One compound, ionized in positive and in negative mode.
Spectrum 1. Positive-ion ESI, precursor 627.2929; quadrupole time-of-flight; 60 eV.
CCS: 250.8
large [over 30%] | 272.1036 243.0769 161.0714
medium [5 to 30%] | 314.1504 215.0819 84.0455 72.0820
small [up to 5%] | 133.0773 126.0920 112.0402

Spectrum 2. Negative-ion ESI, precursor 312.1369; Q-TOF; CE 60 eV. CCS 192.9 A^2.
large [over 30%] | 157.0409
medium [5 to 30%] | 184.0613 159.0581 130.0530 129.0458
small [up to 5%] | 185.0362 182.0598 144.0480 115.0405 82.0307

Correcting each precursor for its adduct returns 313.1428 from 627.2929 as [2M+H]+, 313.1442 from 312.1369 as [M-H]-.
Formula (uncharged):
C17H19N3O3
Major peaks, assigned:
from the [M-H]- precursor, 159.0581 C9H7N2O-, 157.0409 C9H5N2O-, 144.0480 C9H6NO-, 129.0458 C8H5N2-, 82.0307 C4H4NO-
In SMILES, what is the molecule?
CC(C)N1CC(C(=O)Nc2ccc(-c3cnco3)cc2)CC1=O
